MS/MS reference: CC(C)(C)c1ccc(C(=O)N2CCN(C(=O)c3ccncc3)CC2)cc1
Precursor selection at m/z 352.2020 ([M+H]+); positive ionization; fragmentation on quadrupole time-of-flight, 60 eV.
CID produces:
80.051:34[C5H6N+] 105.070:28 118.079:48[C9H10+] 121.077:29[C7H9N2+] 145.066:41[C10H9O+] 146.073:49[C8H8N3+] 161.097:100[C11H13O+] 336.171:27[C20H22N3O2+]
